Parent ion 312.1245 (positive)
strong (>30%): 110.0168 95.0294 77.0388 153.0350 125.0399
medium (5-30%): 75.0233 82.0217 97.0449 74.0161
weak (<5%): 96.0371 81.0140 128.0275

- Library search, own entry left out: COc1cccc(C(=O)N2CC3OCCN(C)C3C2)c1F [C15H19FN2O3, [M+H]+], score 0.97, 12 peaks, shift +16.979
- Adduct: [M+H]+
- Exact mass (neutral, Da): 311.1169
- Proposed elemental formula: C15H18FNO5
- Major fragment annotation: 153.0350 C8H6FO2+, 125.0399 C7H6FO+, 110.0168 C6H3FO+, 95.0294 C6H4F+, 77.0388 C6H5+
- Neutral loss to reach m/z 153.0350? C7H13NO3
- Tentative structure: COCC1(C(=O)O)CCN(C(=O)c2cccc(OC)c2F)C1
- Which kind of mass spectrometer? Bruker timsTOF Pro 2
- Collision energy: 60 eV
- Collision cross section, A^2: 168.7
